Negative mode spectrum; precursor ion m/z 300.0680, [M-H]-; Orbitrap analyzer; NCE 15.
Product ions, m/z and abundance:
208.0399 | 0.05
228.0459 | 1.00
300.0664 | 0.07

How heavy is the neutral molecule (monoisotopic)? 301.0750
Assigned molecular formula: C16H12FNO4
What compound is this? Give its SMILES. CC(Oc1ccc(Oc2ccc(C#N)cc2F)cc1)C(=O)O
Q: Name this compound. Cyhalofop
